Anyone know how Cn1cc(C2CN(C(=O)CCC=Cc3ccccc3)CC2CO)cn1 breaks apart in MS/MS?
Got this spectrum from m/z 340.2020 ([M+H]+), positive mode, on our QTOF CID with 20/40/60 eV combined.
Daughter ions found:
**big peaks (over 30%)** 340.203 [C20H26N3O2+]
**mid-size peaks (5 to 30%)** 91.055 [C7H7+]; 95.062 [C5H7N2+]; 115.055 [C9H7+]; 117.070 [C9H9+]; 135.093 [C8H11N2+]; 153.103 [C8H13N2O+]; 182.130 [C9H16N3O+]
Collision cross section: 192.2
